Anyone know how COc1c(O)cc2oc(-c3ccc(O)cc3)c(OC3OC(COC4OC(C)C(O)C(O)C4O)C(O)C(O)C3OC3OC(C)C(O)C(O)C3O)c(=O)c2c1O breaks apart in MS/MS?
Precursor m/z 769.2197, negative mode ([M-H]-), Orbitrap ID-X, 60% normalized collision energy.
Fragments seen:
Abundant (over 30%)	271.0235, 299.0180
Less abundant (5 to 30%)	164.9824, 165.9904, 199.0395, 215.0339, 227.0335, 243.0290, 255.0287, 272.0312, 300.0257, 314.0410
